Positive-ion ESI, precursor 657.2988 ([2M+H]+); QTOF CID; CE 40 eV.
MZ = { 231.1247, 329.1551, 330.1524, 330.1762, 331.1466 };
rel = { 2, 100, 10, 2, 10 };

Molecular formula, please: C16H20N6S
Can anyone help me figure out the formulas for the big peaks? 329.1551 C16H21N6S+
